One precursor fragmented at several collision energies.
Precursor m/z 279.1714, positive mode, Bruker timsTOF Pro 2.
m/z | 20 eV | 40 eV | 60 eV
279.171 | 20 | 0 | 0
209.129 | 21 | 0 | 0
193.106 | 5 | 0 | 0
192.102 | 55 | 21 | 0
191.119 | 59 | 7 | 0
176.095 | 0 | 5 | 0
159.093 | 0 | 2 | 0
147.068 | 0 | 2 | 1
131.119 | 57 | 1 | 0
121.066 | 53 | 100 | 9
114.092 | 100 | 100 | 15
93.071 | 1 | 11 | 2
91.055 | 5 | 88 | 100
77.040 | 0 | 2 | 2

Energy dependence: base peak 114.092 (C6H12NO+) at low CE -> 91.055 (C7H7+) at high CE.
{"adduct": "[M+H]+", "fragments": "209.129 C11H17N2O2+; 192.102 C11H14NO2+; 191.119 C11H15N2O+; 131.119 C6H15N2O+; 121.066 C8H9O+; 114.092 C6H12NO+; 93.071 C7H9+; 91.055 C7H7+", "formula": "C15H22N2O3", "smiles": "COc1ccccc1CC(=O)NCCNC(=O)C(C)C", "name": "N-{2-[2-(2-methoxyphenyl)acetamido]ethyl}-2-methylpropanamide"}
